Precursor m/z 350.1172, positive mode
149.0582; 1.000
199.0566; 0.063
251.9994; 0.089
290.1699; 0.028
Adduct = [M+H]+
Formula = C16H19N3O4S
Fragments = 149.0582 C9H9O2+
Smiles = CCOc1ccc(C(=O)NCCS(=O)(=O)Nc2ccccn2)cc1
Instrument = Bruker timsTOF Pro 2
Collision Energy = 40 eV
Ccs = 260.4
